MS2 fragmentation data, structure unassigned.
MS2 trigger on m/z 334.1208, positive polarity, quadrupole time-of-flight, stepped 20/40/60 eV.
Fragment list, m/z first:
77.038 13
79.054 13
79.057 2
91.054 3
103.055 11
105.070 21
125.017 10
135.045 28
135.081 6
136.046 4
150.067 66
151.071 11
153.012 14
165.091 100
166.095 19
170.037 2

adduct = [M+H]+
neutral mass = 333.1147
formula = C16H19N3O3S
rdbe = 9
smiles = COc1ccc(OC)c(C(C)NC(=O)CSc2ncccn2)c1
